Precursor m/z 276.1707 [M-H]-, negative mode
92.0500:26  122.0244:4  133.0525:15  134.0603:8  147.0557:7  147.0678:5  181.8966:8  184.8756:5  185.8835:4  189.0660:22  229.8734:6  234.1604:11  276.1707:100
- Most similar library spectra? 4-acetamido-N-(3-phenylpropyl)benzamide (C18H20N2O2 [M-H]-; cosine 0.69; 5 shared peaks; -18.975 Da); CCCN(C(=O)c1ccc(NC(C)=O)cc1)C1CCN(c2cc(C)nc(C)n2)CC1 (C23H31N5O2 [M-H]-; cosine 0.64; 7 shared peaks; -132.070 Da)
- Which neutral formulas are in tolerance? C10H24ClN7 (-0.7 ppm), C8H20FN9O (+1.8 ppm), C15H23N3O2 (-3.8 ppm)
- From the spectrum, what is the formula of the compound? C15H23N3O2
- Peak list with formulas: 234.1604 C13H20N3O-, 189.0660 C10H9N2O2-, 134.0603 C8H8NO-, 133.0525 C8H7NO-, 92.0500 C6H6N-
- Losses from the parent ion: C2H2O (ketene) to 234.1604
- Rings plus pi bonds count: 6
- Class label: Benzene and substituted derivatives / Benzoic acids and derivatives
- Connectivity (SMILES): CCN(CC)CCNC(=O)c1ccc(NC(C)=O)cc1
- Identified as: N-Acetylprocainamide
- MS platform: Orbitrap ID-X
- Which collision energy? NCE 20/45/60 merged
